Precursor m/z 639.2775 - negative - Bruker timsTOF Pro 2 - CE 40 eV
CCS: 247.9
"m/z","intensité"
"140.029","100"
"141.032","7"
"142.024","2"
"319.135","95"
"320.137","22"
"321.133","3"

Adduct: [2M-H]-
Formula: C14H20N6OS
Rdbe: 8
Smiles: C1(c2nnc(NC(=O)NC(CC)c3cnn(CC)c3)s2)CC1
Name: 3-(5-cyclopropyl-1,3,4-thiadiazol-2-yl)-1-[1-(1-ethyl-1H-pyrazol-4-yl)propyl]urea
